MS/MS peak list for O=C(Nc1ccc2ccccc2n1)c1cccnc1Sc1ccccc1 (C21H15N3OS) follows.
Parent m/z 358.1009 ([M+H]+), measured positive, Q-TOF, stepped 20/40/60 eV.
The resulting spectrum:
78.034 3
115.055 12
128.050 4
182.060 5
185.030 5
186.038 28
187.032 7
188.041 3
214.033 100
216.030 6
280.054 3
358.102 38
